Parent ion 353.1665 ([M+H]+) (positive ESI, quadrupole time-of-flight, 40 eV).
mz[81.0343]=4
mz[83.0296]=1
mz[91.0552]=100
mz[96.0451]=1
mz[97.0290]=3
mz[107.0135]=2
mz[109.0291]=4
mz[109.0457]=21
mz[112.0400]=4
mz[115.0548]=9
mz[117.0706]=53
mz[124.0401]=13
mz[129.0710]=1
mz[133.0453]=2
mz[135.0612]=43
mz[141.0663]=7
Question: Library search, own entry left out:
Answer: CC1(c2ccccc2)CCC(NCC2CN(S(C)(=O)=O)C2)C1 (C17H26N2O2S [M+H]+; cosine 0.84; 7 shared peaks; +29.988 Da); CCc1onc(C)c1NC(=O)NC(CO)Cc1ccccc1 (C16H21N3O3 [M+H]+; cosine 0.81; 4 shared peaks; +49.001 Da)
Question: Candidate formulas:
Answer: C21H21FN2O2 (+1.5 ppm), C10H24ClF3N6O2 (-2.6 ppm), C15H23F3N2O4 (-5.0 ppm), C18H22F6 (-9.5 ppm); 59 CHNOPSFCl formulas within 10 ppm
Question: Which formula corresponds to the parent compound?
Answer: C21H21FN2O2
Question: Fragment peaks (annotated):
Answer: 135.0612 C9H8F+, 124.0401 C6H6NO2+, 109.0457 C7H6F+
Question: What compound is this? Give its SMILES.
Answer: NCc1cc(C(=O)NC(CCc2cccc(F)c2)c2ccccc2)co1
Question: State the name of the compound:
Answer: 5-(aminomethyl)-N-[3-(3-fluorophenyl)-1-phenylpropyl]furan-3-carboxamide
